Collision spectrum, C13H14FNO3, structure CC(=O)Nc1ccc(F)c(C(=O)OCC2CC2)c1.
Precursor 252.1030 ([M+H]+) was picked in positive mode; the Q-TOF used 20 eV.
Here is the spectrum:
252.102:3[C13H15FNO3+] 198.057:37[C9H9FNO3+] 192.082:4[C11H11FNO+] 180.046:100[C9H7FNO2+]
Collision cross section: 154.8
